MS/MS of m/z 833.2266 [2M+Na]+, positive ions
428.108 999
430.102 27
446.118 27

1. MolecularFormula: C19H23N3O3S2
2. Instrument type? Bruker timsTOF Pro 2
3. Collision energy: 40 eV
4. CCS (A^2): 276.7
